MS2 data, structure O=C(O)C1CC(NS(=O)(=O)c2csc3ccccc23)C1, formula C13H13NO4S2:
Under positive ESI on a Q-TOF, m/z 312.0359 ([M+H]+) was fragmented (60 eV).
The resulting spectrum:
high at m/z 89.0387, 121.0116, 133.0114 [C8H5S+].
mid at m/z 77.0391 [C6H5+], 149.0047, 149.0104.
low at m/z 134.0212, 141.0707.
